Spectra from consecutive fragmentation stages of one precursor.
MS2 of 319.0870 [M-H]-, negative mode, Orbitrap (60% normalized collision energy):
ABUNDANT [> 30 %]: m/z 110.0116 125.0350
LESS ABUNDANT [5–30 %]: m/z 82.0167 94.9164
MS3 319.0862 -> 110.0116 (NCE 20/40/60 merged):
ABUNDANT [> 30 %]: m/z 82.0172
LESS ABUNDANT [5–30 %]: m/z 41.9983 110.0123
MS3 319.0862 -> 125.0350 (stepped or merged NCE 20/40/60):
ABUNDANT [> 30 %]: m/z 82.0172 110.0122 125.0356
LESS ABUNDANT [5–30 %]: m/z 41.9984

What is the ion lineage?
C14H15N4O3S- -(C10H13N2OS)-> C4H2N2O2-
C14H15N4O3S- -(C9H10N2OS)-> C5H5N2O2-
Determine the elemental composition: C14H16N4O3S. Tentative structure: COc1nccnc1OC1CCN(C(=O)Nc2cccs2)C1.
